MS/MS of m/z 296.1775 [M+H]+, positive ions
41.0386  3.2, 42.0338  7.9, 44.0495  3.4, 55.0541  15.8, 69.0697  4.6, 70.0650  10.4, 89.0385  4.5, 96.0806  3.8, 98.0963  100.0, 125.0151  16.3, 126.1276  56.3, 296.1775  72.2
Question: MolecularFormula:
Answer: C17H26ClNO
Question: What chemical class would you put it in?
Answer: Benzene and substituted derivatives / Halobenzenes
Question: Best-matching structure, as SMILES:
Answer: Clc1ccc(CCCOCCCN2CCCCC2)cc1
Question: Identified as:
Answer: Pitolisant
Question: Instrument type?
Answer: Orbitrap ID-X, MSn scans merged into one pseudo-MS2
Question: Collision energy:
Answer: stepped or merged NCE 20/40/45/60
